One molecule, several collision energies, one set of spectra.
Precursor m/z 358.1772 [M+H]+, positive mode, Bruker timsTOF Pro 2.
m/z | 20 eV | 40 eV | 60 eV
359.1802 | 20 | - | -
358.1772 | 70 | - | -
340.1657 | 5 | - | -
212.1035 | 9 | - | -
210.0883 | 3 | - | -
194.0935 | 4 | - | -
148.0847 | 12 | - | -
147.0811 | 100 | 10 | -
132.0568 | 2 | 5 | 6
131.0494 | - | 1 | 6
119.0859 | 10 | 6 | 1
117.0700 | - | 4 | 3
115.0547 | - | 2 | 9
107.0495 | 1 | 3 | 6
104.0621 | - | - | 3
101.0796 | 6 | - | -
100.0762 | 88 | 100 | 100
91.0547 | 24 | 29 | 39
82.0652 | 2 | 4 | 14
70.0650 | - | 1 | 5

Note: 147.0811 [C10H11O+] is the top peak at low CE, replaced by 100.0762 [C5H10NO+] once the energy is high.
Major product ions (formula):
147.0811 C10H11O+, 100.0762 C5H10NO+, 91.0547 C7H7+, 82.0652 C5H8N+
Deduce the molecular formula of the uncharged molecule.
C19H23N3O4
Canonical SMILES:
COc1ccccc1C1(NC(=O)c2coc(CN3CCC(O)C3)n2)CC1
